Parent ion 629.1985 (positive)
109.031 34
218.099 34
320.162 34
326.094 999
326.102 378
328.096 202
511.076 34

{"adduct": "[2M+Na]+", "formula": "C15H17N3O2S", "smiles": "CCc1csc(C(C)NC(=O)c2ccc(C(N)=O)cc2)n1", "instrument": "Bruker timsTOF Pro 2", "collision_energy": "40 eV", "ccs": "246.1"}
